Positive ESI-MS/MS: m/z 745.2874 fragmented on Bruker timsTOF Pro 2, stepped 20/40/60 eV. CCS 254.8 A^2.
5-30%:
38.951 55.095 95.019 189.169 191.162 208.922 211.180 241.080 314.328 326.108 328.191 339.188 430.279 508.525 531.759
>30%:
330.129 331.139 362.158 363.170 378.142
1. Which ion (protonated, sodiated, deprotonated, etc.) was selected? [2M+Na]+
2. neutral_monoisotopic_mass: 361.1501
3. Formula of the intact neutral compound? C17H22F3NO4
4. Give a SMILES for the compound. COC(=O)C(CNC(=O)c1c(C(F)(F)F)coc1C)CC1CCCC1
